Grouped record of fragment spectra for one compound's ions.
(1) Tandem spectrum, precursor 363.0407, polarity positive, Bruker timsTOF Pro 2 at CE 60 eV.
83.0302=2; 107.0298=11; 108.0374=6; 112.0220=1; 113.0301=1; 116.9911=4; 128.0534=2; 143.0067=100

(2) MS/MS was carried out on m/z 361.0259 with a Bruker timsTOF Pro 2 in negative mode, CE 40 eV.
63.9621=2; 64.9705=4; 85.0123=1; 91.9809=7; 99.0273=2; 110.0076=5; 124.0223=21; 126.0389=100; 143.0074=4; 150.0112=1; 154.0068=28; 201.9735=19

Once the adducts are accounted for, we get 362.0334 from 363.0407 as [M+H]+, 362.0332 from 361.0259 as [M-H]-.
Formula: C14H16ClFN2O2S2
Fragments: from the [M-H]- precursor, 201.9735 C7H5ClNO2S-, 143.0074 C7H5ClF-, 124.0223 C6H6NS-, 91.9809 CH2NO2S-, 64.9705 HO2S-
Smiles: c1(Cl)ccc(F)c(CS(=O)(=O)NCCc2ncc(CC)s2)c1
